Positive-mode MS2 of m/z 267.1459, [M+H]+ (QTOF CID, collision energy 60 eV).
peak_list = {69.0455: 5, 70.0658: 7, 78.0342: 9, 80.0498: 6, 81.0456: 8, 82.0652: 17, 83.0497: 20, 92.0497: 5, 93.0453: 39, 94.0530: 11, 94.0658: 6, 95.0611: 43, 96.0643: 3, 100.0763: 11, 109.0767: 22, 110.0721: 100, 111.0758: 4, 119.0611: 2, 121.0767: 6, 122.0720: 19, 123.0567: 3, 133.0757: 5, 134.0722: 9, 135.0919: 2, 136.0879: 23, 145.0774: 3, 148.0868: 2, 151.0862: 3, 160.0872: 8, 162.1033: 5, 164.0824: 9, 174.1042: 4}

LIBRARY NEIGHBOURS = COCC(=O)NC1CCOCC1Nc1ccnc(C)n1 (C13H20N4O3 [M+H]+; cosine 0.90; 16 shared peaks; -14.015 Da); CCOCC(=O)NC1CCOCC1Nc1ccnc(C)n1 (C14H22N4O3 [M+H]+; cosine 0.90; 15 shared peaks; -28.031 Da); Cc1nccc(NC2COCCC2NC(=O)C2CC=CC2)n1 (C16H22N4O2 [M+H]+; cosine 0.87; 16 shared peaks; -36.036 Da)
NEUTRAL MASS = 266.1379
FORMULA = C12H18N4O3
PRECURSOR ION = C12H19N4O3+
FRAGMENTS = 136.0879 C7H10N3+, 110.0721 C5H8N3+, 109.0767 C6H9N2+, 95.0611 C5H7N2+, 93.0453 C5H5N2+
SMILES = Cc1nccc(NC2COCCC2NC(=O)CO)n1
NAME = 2-hydroxy-N-[(3S,4S)-3-[(2-methylpyrimidin-4-yl)amino]oxan-4-yl]acetamide
